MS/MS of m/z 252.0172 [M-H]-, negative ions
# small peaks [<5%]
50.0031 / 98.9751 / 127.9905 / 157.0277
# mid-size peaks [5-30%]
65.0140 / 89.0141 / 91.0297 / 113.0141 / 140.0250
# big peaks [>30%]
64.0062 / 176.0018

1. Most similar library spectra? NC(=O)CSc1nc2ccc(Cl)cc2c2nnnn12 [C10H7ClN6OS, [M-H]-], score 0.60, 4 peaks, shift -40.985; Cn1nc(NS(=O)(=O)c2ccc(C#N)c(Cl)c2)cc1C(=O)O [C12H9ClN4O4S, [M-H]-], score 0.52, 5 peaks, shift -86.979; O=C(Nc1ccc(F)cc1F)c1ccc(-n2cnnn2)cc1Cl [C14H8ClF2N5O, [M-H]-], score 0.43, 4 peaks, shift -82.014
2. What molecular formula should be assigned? C10H8ClN3O3
3. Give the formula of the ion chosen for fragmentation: C10H7ClN3O3-
4. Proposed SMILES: COc1cc(C(=O)O)n(-c2ncccc2Cl)n1
5. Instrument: Orbitrap ID-X
6. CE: NCE 60%
